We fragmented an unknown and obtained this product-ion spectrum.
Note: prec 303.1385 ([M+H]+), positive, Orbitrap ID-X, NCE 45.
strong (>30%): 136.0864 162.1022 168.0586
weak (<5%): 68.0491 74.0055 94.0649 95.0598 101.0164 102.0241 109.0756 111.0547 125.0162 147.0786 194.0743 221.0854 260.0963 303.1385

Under [M+H]+, neutral M equals 303.1385 - 1.0073 = 302.1312 Da.
Filtering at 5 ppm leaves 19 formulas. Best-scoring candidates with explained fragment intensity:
C14H18N6S -0.5 ppm, 99%
C12H20FN4O2P +1.4 ppm, 97%
C11H19FN6OS -4.3 ppm, 100%
Candidate C14H18N6S preferred (-0.5 ppm, RDBE 9); candidates such as C11H19FN6OS achieve the same coverage only with more heteroatom kinds.
Going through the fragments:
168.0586 C7H10N3S+, loss of C7H9N3
162.1022 C9H12N3+, loss of C5H7N3S
136.0864 C7H10N3+, loss of C7H9N3S
125.0162 C5H5N2S+, loss of C9H14N4
Identified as Cc1ccnc(N2CCN(c3nnc(C4CC4)s3)CC2)n1 (molecular formula C14H18N6S).
